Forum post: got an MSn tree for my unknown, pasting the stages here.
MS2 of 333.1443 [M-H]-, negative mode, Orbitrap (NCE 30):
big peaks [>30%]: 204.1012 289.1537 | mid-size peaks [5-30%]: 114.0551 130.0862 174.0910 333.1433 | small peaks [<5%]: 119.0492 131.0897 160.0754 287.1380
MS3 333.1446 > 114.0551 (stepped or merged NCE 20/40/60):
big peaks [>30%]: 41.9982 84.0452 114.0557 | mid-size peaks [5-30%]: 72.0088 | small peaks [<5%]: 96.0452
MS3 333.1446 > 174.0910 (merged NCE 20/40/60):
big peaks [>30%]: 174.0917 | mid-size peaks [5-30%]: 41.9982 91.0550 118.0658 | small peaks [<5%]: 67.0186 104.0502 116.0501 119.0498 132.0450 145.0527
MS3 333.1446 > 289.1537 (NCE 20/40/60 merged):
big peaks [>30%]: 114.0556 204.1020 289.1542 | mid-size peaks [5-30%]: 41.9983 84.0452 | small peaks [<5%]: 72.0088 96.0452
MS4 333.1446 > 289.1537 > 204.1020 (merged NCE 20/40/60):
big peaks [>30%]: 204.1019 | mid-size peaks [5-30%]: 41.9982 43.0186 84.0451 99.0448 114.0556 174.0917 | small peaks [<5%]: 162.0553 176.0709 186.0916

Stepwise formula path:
C17H21N2O5- -(C12H13NO3)-> C5H8NO2-
C17H21N2O5- -(CO2)-> C16H21N2O3- -(C4H7NO)-> C12H14NO2-
1. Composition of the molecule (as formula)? C17H22N2O5
2. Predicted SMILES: CCC(NC(=O)c1ccc(CNC(=O)C2CCCO2)cc1)C(=O)O
